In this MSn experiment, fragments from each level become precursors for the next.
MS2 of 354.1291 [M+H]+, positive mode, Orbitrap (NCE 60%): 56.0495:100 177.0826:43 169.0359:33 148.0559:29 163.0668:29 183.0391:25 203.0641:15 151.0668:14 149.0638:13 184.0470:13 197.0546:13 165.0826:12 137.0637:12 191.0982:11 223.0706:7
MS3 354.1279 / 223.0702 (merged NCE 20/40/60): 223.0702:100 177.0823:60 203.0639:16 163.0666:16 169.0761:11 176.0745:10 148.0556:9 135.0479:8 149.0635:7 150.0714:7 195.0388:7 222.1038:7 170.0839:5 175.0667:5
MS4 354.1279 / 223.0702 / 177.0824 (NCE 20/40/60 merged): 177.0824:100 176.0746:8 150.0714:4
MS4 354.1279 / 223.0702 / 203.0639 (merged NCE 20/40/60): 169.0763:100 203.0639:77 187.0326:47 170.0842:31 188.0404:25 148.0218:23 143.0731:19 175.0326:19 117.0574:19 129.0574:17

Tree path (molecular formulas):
C16H21FN3O3S+, minus C5H9NO3 gives C11H12FN2S+, minus CH2S gives C10H10FN2+
C16H21FN3O3S+, minus C5H9NO3 gives C11H12FN2S+, minus FH gives C11H11N2S+
1. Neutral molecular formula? C16H20FN3O3S
2. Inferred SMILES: O=C1OC(CNC(C)=O)CN1c1ccc(N2CCSCC2)c(F)c1
3. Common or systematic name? Sutezolid
